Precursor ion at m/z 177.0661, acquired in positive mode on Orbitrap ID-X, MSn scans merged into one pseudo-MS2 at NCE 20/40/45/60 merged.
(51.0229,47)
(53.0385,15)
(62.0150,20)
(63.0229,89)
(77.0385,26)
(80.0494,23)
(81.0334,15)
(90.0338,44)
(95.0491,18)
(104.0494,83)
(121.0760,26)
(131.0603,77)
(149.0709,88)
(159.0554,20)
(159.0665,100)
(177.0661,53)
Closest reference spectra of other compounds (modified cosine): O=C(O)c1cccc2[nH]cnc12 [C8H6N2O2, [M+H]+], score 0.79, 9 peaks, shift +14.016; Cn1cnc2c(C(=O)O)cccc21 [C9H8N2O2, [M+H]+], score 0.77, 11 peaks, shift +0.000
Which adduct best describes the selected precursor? [M+H]+
Formula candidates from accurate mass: C9H8N2O2 (+1.4 ppm)
Formula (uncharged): C9H8N2O2
Key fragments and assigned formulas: 159.0554 C9H7N2O+; 149.0709 C8H9N2O+; 131.0603 C8H7N2+; 77.0385 C6H5+
SMILES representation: Cc1nc2c(C(=O)O)cccc2[nH]1
